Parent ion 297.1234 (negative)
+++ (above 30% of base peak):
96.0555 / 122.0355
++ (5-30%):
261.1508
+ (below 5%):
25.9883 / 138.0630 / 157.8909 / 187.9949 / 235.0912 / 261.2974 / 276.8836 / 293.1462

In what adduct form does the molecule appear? [M+Cl]-. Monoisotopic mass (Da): 262.1542. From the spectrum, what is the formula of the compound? C12H18N6O. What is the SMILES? Cc1cn[nH]c1NC(=O)Nc1cnn(CC(C)C)c1. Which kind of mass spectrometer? Bruker timsTOF Pro 2. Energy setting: 20/40/60 eV combined. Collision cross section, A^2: 253.7.
